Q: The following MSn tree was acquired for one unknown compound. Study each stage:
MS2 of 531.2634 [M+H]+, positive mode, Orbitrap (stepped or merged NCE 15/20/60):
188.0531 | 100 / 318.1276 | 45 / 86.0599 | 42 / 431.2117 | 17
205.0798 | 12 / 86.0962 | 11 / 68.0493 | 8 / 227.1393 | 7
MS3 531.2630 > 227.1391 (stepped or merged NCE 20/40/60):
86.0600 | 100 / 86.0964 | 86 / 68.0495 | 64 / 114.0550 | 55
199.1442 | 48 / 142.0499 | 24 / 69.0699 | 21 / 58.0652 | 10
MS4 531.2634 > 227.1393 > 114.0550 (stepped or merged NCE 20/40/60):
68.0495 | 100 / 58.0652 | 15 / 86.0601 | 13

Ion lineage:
C27H39N4O5S+ -(C16H20N2O2S)-> C11H19N2O3+ -(C6H11NO)-> C5H8NO2+
Q: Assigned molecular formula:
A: C27H38N4O5S
Q: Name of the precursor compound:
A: (S,R,S)-AHPC-Boc
Q: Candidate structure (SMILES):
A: Cc1ncsc1-c1ccc(CNC(=O)C2CC(O)CN2C(=O)C(NC(=O)OC(C)(C)C)C(C)(C)C)cc1
